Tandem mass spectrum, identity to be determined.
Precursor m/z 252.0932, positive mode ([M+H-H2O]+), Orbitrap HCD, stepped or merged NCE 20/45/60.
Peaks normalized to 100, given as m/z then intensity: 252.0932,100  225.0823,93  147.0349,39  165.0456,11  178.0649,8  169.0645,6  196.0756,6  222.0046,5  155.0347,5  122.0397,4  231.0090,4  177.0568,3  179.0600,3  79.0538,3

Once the [M+H-H2O]+ adduct is accounted for, M = 252.0932 + 17.0033 = 269.0965 Da.
Taking C15H12FN3O from the 8 candidates at 5 ppm (+0.2 ppm error, RDBE 11).
Product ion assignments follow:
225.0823 C14H10FN2+, loss of hydrogen cyanide (CHN)
178.0649 C13H8N+, loss of C2H3FN2
177.0568 C13H7N+, loss of C2H4FN2
147.0349 C8H4FN2+, loss of C7H7N
122.0397 C7H5FN+, loss of C8H6N2
Substructures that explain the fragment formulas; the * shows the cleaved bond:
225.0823 *c1c(F)cccc1C(=NC(*)N)c1ccccc1
Confirmed: NC1N=C(c2ccccc2)c2cccc(F)c2NC1=O (C15H12FN3O).
